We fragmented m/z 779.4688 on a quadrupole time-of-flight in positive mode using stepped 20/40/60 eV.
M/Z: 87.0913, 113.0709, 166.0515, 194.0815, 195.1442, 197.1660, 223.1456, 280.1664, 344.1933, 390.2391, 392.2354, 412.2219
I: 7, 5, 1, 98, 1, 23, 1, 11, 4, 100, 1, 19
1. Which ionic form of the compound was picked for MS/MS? [2M+H]+
2. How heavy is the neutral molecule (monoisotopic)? 389.2315
3. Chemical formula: C21H31N3O4
4. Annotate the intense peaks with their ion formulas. 390.2391 C21H32N3O4+; 197.1660 C11H21N2O+; 194.0815 C10H12NO3+
5. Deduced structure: CCOC(=O)c1c(C)[nH]c(C(=O)N2CCN(C(=O)CC3CCCC3)CC2)c1C
